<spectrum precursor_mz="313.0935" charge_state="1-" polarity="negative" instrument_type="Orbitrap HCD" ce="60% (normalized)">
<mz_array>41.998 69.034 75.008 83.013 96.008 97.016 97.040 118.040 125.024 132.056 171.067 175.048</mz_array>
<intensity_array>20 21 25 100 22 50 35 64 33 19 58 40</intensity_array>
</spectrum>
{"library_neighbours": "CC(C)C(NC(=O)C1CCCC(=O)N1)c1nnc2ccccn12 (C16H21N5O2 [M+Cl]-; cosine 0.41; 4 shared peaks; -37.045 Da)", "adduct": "[M-H]-", "neutral_mass": "314.1015", "formula": "C15H14N4O4", "precursor_ion": "C15H13N4O4-", "fragments": "125.024 C6H5O3-, 118.040 C6H4N3-, 83.013 C4H3O2-", "diagnostic_ions": "41.998 = cyanate", "smiles": "Cc1cc(=O)c(OCC(=O)NCc2nnc3ccccn23)co1"}
